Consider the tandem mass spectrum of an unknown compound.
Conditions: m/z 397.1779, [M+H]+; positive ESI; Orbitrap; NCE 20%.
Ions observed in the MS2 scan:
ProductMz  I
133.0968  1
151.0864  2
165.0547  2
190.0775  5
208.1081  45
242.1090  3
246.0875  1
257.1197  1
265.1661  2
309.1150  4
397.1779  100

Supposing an [M+H]+ ion, M works out to 397.1779 - 1.0073 = 396.1706 Da.
There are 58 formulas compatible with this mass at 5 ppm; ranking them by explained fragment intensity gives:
C20H21FN6O2 -1.0 ppm, 95%
C21H25N4O2P -2.2 ppm, 95%
C15H22ClFN10 +1.2 ppm, 93%
C22H25ClN4O -2.7 ppm, 91%
C13H29N6O4PS -0.6 ppm, 90%
Peak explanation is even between C20H21FN6O2 and C21H25N4O2P. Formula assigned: C20H21FN6O2 (-1.0 ppm, RDBE 13).
Going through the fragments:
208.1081 C10H14N3O2+, loss of C10H8FN3
190.0775 C10H9FN3+, loss of C10H13N3O2
Substructures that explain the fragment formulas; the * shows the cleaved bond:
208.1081 *C1CCN(c2cc(=O)n(C)c(=O)n2C)C1
190.0775 *Nc1nccc(-c2ccccc2F)n1
Output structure Cn1c(N2CCC(Nc3nccc(-c4ccccc4F)n3)C2)cc(=O)n(C)c1=O, formula C20H21FN6O2.
